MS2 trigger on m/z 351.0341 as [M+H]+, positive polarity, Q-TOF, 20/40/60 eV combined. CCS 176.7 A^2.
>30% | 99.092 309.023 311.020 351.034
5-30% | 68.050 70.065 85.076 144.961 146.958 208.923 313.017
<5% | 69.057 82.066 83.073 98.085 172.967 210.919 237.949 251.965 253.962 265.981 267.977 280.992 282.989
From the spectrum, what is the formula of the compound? C13H16Cl2N2O3S. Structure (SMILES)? CC(=O)N1CCCN(S(=O)(=O)c2cc(Cl)cc(Cl)c2)CC1.
